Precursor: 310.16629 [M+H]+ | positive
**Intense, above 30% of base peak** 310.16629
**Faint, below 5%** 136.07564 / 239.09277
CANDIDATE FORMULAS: C17H19N5O (+0.2 ppm), C14H28FNOS2 (-2.0 ppm), C9H23N7O3S (+2.3 ppm), C12H19F4N5 (+4.4 ppm); 10 CHNOPSFCl formulas within 5 ppm
FORMULA: C17H19N5O
GROUPS: tertiary amine, benzene ring, pyrrolidine, pyrimidine
SMILES: Cc1cccc(-c2nc3nc(CN4CCCC4)cc(=O)n3[nH]2)c1
NAME: 2-(3-METHYLPHENYL)-5-[(PYRROLIDIN-1-YL)METHYL]-4H,7H-[1,2,4]TRIAZOLO[1,5-A]PYRIMIDIN-7-ONE
INSTRUMENT: Orbitrap ID-X
COLLISION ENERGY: NCE 20
